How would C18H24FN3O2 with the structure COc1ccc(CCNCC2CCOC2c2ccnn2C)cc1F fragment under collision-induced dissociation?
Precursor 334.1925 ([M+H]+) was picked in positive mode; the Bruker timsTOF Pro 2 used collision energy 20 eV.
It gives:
strong (>30%): 153.1029 182.0982 [C10H13FNO+]
medium (5-30%): 153.0720 [C9H10FO+] 334.1936 [C18H25FN3O2+]
